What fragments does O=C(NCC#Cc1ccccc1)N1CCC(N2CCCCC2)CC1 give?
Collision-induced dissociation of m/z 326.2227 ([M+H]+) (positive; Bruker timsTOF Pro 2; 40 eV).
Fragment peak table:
Peak	Product m/z	rel. int.
1	84.0813	326
2	110.0604	129
3	112.0761	48
4	115.0548	274
5	124.1127	636
6	150.1283	40
7	167.1185	999
8	195.1499	209
CCS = 177.2
